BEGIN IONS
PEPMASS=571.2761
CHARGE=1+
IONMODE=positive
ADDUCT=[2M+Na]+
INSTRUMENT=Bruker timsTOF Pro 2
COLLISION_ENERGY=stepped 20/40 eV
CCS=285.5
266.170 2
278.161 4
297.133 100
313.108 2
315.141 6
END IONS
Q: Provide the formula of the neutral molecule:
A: C14H18N4O2
Q: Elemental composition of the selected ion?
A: C28H36N8NaO4+
Q: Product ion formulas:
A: 297.133 C14H18N4NaO2+
